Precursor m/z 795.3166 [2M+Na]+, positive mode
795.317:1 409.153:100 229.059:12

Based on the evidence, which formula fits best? C24H22N2O3. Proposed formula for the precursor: C48H44N4NaO6+. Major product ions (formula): 409.153 C24H22N2NaO3+; 229.059 C10H10N2NaO3+. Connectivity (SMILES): c1ccc(C(C)(NC(=O)c2cccc(N3CCOC3=O)c2)c2ccccc2)cc1. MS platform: Bruker timsTOF Pro 2. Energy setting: stepped 20/40/60 eV. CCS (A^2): 277.3.
